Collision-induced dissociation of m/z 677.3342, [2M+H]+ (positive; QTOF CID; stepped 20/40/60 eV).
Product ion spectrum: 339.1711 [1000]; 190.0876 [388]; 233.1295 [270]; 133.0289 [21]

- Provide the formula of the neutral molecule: C20H22N2O3
- SMILES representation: CCN(C)C(=O)c1cccc(C(=O)N2CCOc3ccccc3C2)c1
